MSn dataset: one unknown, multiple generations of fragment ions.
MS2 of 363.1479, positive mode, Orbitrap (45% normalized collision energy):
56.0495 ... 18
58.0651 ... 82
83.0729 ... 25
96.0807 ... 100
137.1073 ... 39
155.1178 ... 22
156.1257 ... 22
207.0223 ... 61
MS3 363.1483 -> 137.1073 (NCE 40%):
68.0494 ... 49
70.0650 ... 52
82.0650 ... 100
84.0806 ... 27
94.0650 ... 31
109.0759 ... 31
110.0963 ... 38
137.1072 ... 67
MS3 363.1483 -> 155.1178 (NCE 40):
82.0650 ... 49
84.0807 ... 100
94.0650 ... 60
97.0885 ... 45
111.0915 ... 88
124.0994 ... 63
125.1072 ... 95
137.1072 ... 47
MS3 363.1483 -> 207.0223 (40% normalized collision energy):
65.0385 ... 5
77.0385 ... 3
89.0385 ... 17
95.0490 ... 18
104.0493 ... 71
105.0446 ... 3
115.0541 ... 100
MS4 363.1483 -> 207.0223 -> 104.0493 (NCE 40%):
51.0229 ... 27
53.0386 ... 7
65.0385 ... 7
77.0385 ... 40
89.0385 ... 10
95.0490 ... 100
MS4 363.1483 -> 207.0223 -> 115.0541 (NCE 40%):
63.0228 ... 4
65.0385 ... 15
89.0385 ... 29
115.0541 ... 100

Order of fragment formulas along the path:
C17H23N4O3S+ -(C9H10N2O3S)-> C8H13N2+
C17H23N4O3S+ -(C9H8N2O2S)-> C8H15N2O+
C17H23N4O3S+ -(C8H16N2O)-> C9H7N2O2S+
adduct	[M+H]+
formula	C17H22N4O3S
smiles	CN1CCC2OCCN(S(=O)(=O)c3cnn(-c4ccccc4)c3)C2C1
